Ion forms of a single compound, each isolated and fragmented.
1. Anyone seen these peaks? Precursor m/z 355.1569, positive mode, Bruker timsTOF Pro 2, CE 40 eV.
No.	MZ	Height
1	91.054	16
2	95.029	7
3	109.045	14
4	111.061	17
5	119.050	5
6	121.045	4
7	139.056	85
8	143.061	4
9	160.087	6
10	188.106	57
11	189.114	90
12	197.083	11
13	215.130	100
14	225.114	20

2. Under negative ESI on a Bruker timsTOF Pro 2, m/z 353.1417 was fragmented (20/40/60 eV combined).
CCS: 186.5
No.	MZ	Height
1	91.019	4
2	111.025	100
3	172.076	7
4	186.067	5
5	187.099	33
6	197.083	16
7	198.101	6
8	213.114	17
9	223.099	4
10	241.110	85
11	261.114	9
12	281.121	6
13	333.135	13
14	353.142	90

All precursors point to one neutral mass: 354.1496 from 355.1569 as [M+H]+, 354.1490 from 353.1417 as [M-H]-.
Formula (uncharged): C19H19FN4O2
Peak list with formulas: from the [M-H]- precursor, 241.110 C13H13N4O-, 213.114 C12H13N4-, 197.083 C11H9N4-, 187.099 C10H11N4-, 111.025 C6H4FO-
Structure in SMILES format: CCc1nc(-c2ccccc2NC(=O)C(C)Oc2ccccc2F)n[nH]1
